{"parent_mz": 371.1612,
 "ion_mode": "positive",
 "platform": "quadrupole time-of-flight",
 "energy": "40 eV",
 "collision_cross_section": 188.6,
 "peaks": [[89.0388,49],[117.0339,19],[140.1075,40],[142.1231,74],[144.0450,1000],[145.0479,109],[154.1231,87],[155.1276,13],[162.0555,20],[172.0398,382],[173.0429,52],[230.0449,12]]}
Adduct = [M+H]+
Formula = C20H22N2O5
Smiles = C(OC(=O)c1cc2ccccc2c(=O)[nH]1)C(=O)N1CCOC2CCCCC21
Name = 2-(octahydro-2H-1,4-benzoxazin-4-yl)-2-oxoethyl 1-oxo-1,2-dihydroisoquinoline-3-carboxylate
